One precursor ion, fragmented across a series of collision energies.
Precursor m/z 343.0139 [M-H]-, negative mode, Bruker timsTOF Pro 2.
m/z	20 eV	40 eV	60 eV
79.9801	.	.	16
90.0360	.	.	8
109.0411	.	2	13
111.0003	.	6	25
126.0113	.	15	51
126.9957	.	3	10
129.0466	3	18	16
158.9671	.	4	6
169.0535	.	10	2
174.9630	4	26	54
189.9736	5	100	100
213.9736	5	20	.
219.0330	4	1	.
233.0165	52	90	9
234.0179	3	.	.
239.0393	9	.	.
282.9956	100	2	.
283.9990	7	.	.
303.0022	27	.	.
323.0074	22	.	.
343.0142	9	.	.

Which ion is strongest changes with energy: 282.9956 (C11H8ClN2O3S-) at the low end, 189.9736 (C6H5ClNO2S-) at the high end.
- Fragmentation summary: 323.0074 C11H10ClF2N2O3S-, 303.0022 C11H9ClFN2O3S-, 282.9956 C11H8ClN2O3S-, 213.9736 C8H5ClNO2S-, 189.9736 C6H5ClNO2S-, 174.9630 C6H4ClO2S-, 129.0466 C5H6FN2O-, 79.9801 H2NO2S-
- Proposed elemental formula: C11H12ClF3N2O3S
- SMILES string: c1ccc(S(=O)(=O)NCCNC(=O)CC(F)(F)F)cc1Cl
- Identity: N-[2-(3-chlorobenzenesulfonamido)ethyl]-3,3,3-trifluoropropanamide
